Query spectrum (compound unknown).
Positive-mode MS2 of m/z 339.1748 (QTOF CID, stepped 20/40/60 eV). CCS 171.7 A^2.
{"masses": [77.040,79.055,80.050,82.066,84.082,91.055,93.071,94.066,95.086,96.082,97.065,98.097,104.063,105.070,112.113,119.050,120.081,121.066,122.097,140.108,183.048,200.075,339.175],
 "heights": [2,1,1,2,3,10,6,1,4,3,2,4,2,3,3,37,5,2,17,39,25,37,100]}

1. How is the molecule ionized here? [M+H]+
2. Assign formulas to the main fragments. 200.075 C9H14NO2S+, 183.048 C9H11O2S+, 140.108 C8H14NO+, 122.097 C8H12N+, 120.081 C8H10N+, 119.050 C8H7O+, 93.071 C7H9+, 91.055 C7H7+
3. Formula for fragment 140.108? C8H14NO+
4. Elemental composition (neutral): C17H26N2O3S
5. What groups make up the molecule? amide, secondary amine, benzene ring, piperidine
6. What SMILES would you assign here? CS(=O)(=O)Cc1ccccc1CNC(=O)CCC1CCNCC1
